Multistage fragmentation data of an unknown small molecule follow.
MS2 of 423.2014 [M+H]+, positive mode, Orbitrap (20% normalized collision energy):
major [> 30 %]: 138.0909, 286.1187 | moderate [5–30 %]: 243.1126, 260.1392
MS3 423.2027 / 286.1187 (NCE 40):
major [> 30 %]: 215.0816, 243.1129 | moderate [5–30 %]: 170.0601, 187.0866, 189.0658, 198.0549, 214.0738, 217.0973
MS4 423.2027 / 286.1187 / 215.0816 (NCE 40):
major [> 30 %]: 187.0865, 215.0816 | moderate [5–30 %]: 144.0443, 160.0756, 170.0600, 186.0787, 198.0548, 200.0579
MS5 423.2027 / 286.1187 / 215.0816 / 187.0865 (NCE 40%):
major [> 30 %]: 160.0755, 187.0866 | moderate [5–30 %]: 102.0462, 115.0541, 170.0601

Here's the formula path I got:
C23H27N4O4+, minus C8H11NO gives C15H16N3O3+, minus C3H5NO gives C12H11N2O2+, minus CO gives C11H11N2O+
Molecular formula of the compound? C23H26N4O4. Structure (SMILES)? CCOc1ccc(-c2ccc(=O)n(CCNC(=O)Nc3cc(C)ccc3OC)n2)cc1.
